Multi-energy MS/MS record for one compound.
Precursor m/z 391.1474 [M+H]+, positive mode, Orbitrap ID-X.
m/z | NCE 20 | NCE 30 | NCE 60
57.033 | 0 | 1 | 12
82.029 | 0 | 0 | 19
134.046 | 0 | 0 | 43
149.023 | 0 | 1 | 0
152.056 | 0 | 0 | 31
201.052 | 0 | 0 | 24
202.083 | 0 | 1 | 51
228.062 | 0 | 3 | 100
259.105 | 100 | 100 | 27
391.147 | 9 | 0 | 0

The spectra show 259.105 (C10H11N8O+) as the strongest signal at low energy, with 228.062 (C9H6N7O+) taking its place at high energy.
Q: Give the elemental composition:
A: C15H18N8O5
Q: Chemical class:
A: Nucleosides, nucleotides, and analogues / Purine nucleosides
Q: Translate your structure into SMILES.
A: c12ncn(C3OC(CO)C(O)C3O)c1nc(-n1cc(C(=O)NC)cn1)nc2N
Q: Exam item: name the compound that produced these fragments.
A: Regadenoson
